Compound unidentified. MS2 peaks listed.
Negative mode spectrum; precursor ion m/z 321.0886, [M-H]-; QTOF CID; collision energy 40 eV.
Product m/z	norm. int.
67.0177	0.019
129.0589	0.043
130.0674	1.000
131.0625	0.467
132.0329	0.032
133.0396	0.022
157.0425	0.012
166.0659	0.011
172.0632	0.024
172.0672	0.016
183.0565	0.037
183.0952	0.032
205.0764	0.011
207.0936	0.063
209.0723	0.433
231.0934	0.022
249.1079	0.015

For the [M-H]- case the neutral comes to 321.0886 + 1.0073 = 322.0959 Da.
formula_candidates=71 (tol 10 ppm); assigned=C18H14N2O4; error=+1.6 ppm; rdbe=13
Taking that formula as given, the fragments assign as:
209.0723 C13H9N2O-, loss of C5H4O3
183.0952 C12H11N2-, loss of C6H2O4
183.0565 C11H7N2O-, loss of C7H6O3
132.0329 C7H4N2O-, loss of C11H9O3
Structural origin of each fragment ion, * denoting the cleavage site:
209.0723 *C(=O)Nc1ccccc1Nc1ccccc1
183.0952 *Nc1ccccc1Nc1ccccc1
132.0329 *Nc1ccccc1NC(*)=O
Taken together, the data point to 5-{[2-(phenylamino)phenyl]carbamoyl}furan-3-carboxylic acid (C18H14N2O4; O=C(O)c1coc(C(=O)Nc2ccccc2Nc2ccccc2)c1).
